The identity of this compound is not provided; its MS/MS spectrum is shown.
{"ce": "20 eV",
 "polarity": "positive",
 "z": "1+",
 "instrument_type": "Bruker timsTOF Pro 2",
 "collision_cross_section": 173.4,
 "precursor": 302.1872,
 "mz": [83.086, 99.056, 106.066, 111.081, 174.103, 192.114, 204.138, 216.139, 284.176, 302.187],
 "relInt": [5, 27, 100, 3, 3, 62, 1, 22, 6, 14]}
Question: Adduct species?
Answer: [M+H]+
Question: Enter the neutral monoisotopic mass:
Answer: 301.1790
Question: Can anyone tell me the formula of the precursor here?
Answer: C17H24N3O2+
Question: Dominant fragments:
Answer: 192.114 C10H14N3O+, 106.066 C7H8N+, 99.056 C4H7N2O+
Question: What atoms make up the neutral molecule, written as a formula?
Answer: C17H23N3O2
Question: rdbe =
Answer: 8
Question: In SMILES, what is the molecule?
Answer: O=C(CC1CCCC1)Nc1ccccc1CN1CCNC1=O
